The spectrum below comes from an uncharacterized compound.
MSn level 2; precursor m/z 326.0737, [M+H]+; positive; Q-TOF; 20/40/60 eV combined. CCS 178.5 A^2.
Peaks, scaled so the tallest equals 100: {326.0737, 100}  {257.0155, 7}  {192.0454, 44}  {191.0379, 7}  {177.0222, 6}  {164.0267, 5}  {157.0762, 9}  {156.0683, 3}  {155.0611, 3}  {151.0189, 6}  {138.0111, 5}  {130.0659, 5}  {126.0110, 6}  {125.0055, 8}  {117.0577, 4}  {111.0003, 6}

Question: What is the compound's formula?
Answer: C14H16ClN3O2S
Question: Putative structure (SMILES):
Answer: Cc1c(S(=O)(=O)NC2(C)CC2)cnn1-c1ccc(Cl)cc1
Question: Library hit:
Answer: 1-(4-chlorophenyl)-5-methyl-N-(1-methylcyclopropyl)-1H-pyrazole-4-sulfonamide
